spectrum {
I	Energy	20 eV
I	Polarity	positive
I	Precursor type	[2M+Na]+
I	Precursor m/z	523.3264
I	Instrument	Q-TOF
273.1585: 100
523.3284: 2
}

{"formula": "C14H22N2O2", "rdbe": "5"}
